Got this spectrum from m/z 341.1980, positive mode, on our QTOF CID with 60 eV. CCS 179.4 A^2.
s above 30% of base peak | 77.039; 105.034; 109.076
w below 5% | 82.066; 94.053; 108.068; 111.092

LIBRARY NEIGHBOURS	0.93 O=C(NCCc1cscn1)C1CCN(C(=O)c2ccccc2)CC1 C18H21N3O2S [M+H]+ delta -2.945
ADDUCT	[M+H]+
NEUTRAL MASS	340.1899
FORMULA	C19H24N4O2
FRAGMENTS	109.076 C6H9N2+; 105.034 C7H5O+; 77.039 C6H5+
DIAGNOSTIC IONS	105.034 = benzoyl; 77.039 = phenyl
GROUPS	amide, benzene ring, piperidine, pyrazole
SMILES	c1(C(=O)N2CCC(C(=O)NCc3cc(CC)n[nH]3)CC2)ccccc1
